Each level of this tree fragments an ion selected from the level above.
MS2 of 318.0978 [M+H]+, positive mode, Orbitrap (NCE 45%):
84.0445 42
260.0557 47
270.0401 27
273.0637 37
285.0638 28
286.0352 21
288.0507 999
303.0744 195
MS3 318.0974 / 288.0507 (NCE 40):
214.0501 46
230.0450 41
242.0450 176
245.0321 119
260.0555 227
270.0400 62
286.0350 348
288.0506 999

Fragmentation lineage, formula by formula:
C16H16NO6+, minus C2H6 gives C14H10NO6+
1. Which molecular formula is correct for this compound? C16H15NO6
2. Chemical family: Organoheterocyclic compounds > Quinolines and derivatives > Benzoquinolines
3. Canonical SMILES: c1(OC)c(O)ccc2c(=O)c3c(O)cc(O)c(OC)c3n(C)c12
4. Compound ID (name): buxifoliadine-H
